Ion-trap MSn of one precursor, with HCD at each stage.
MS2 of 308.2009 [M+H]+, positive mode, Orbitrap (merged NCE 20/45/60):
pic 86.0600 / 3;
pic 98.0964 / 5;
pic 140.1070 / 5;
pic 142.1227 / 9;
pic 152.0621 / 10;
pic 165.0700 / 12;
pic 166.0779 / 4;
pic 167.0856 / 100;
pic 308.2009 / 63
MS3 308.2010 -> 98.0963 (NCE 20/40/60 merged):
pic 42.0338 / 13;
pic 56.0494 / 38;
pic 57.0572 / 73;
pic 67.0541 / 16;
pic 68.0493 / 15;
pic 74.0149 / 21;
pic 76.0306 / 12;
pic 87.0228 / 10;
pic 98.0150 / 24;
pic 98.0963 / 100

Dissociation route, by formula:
C21H26NO+ -(C15H14O)-> C6H12N+
1. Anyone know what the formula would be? C21H25NO
2. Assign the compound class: Benzenoids > Benzene and substituted derivatives > Diphenylmethanes
3. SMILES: C12CCC(CC(OC(c3ccccc3)c3ccccc3)C1)N2C
4. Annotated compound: benztropine
